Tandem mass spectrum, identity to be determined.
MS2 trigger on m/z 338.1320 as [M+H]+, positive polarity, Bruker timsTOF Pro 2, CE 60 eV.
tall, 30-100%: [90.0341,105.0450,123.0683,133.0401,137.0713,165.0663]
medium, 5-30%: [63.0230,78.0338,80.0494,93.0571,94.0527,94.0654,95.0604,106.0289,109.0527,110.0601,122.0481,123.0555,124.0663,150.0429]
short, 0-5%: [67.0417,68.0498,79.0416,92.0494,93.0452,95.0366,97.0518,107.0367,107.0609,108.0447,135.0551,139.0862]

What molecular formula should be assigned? C16H17F2N3O3
What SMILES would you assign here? COc1cc(CNC(=O)NCCOc2ccc(F)c(F)c2)ccn1
Molecule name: 1-[2-(3,4-difluorophenoxy)ethyl]-3-[(2-methoxypyridin-4-yl)methyl]urea
